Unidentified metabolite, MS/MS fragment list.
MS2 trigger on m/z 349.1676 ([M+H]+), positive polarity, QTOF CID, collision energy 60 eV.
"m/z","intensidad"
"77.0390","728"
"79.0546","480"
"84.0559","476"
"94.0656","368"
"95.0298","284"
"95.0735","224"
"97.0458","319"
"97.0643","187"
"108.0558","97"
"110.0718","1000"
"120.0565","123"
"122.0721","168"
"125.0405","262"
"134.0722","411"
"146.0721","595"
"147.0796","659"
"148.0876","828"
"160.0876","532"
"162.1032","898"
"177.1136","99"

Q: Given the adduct [M+H]+, what is the neutral mass? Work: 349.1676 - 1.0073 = 348.1603 Da.
The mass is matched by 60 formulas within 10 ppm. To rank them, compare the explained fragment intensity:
C17H21FN4O3 +1.6 ppm, 100%
C14H22F2N4O4 -1.7 ppm, 100%
C15H18F2N8 -5.5 ppm, 100%
Same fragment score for C17H21FN4O3 and C15H18F2N8; reported formula C17H21FN4O3 (error +1.6 ppm, RDBE 9).
Here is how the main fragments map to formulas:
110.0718 C5H8N3+, loss of C12H14FNO3
97.0458 C6H6F+, loss of C11H16N4O3
95.0298 C6H4F+, loss of C11H18N4O3
94.0656 C6H8N+, loss of C11H14FN3O3
84.0559 C3H6N3+, loss of C14H16FNO3
79.0546 C6H7+, loss of C11H15FN4O3
77.0390 C6H5+, loss of C11H17FN4O3; phenyl
Matched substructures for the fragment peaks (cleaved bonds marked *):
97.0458 *c1ccccc1F
95.0298 *c1ccccc1F
84.0559 *c1nncn1C
79.0546 *c1ccccc1*
Pretty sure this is Cn1cnnc1C1CC(O)C(CNC(=O)COc2ccccc2F)C1 - formula checks out as C17H21FN4O3.
